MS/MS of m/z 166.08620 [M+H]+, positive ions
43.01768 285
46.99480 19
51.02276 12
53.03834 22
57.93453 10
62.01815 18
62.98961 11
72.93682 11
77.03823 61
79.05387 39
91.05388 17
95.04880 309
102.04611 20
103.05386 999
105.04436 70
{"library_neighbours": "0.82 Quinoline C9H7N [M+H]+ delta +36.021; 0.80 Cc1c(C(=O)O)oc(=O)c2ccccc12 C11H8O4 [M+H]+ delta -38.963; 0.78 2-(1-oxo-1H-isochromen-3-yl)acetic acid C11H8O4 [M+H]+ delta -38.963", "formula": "C9H11NO2", "precursor_ion": "C9H12NO2+", "class": "Organic acids and derivatives / Carboxylic acids and derivatives", "smiles": "CC(N)(C(=O)O)c1ccccc1", "instrument": "Orbitrap ID-X", "collision_energy": "NCE 60%"}
